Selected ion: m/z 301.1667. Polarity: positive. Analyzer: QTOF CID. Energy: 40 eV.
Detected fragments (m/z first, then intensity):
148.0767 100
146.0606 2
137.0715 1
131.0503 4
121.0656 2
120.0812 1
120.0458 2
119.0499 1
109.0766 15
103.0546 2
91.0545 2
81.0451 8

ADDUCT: [M+H]+
NEUTRAL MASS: 300.1586
PRECURSOR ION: C16H21N4O2+
FRAGMENTS: 148.0767 C9H10NO+; 109.0766 C6H9N2+; 81.0451 C4H5N2+
DIAGNOSTIC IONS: 91.0545 = benzyl/tropylium
FORMULA: C16H20N4O2
RDBE: 9
GROUPS: amide, secondary amine, benzene ring, pyrazole
SMILES: CCn1nccc1CNC(=O)C1NCCOc2ccccc21
